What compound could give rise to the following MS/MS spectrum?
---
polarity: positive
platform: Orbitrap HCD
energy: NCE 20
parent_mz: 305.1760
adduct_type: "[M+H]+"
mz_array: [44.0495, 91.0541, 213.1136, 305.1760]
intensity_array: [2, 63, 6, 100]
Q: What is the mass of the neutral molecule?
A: 304.1688
Q: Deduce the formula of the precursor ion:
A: C19H21N4+
Q: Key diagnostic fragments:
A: 91.0541 = benzyl/tropylium
Q: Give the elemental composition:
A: C19H20N4
Q: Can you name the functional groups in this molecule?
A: tertiary amine; nitrile; benzene ring; pyridine; pyrrolidine
Q: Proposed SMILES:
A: N#Cc1ccc(N2CC3CN(Cc4ccccc4)CC3C2)nc1
